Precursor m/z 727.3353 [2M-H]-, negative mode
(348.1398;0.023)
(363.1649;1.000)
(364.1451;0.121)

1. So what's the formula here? C18H22F2N4O2
2. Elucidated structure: Cc1[nH]c(-c2cccc(OC)c2)nc1C(=O)NC1CCN(CC(F)F)C1
3. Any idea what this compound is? N-[1-(2,2-difluoroethyl)pyrrolidin-3-yl]-2-(3-methoxyphenyl)-5-methyl-1H-imidazole-4-carboxamide
4. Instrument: Bruker timsTOF Pro 2
5. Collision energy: stepped 20/40/60 eV
6. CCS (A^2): 254.9
